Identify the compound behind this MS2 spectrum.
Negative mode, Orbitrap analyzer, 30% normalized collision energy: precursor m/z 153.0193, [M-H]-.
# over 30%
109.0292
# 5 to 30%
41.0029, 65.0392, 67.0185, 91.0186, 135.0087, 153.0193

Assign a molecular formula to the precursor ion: C7H5O4-. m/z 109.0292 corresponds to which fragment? C6H5O2-. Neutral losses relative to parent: H2O (water) to 135.0087; CO2 (carbon dioxide) to 109.0292. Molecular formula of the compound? C7H6O4. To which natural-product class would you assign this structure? Shikimates and Phenylpropanoids / Phenolic acids (C6-C1) / Simple phenolic acids. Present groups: carboxylic acid, phenol, benzene ring. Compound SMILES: c1(O)cccc(O)c1C(=O)O. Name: 2,6-DIHYDROXYBENZOIC ACID.
